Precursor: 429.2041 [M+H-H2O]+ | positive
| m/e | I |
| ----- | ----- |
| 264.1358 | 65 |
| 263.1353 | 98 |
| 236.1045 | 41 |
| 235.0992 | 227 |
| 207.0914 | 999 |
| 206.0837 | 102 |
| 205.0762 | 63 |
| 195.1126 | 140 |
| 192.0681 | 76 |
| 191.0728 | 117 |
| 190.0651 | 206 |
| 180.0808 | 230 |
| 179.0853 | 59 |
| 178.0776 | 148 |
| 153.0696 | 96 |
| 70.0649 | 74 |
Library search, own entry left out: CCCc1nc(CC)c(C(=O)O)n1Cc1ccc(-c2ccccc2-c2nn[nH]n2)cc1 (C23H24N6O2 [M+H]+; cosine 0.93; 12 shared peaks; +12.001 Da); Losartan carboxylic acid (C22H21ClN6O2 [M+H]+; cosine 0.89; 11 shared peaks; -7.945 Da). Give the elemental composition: C24H26N6O3. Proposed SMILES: CCCc1nc(C(C)(C)O)c(C(=O)O)n1Cc1ccc(-c2ccccc2-c2nn[nH]n2)cc1. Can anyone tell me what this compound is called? Olmesartan. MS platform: Orbitrap ID-X. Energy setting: stepped or merged NCE 20/30/60.
